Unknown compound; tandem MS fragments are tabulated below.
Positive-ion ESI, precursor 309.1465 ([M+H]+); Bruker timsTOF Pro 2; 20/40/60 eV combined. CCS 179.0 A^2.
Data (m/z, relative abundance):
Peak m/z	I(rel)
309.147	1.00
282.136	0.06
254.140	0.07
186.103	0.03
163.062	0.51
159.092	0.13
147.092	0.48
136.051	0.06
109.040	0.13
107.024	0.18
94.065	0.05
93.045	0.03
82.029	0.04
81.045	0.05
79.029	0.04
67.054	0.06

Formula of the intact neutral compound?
C16H16N6O
Give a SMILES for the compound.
Cc1noc2ncnc(N3CC(c4ncc(C5CC5)cn4)C3)c12
